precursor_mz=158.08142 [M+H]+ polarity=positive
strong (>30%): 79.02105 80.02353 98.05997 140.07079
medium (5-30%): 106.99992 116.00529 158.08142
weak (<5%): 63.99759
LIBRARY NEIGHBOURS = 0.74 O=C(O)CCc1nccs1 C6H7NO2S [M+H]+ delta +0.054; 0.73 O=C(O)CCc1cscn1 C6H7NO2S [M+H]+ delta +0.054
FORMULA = C7H11NO3
NEUTRAL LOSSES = H2O (water) to 140.07079, C2H4O2 (acetic acid) to 98.05997
SMILES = O=C(O)CCN1CCCC1=O
NAME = 3-(2-oxopyrrolidin-1-yl)propanoic acid
INSTRUMENT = Orbitrap ID-X
COLLISION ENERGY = NCE 15
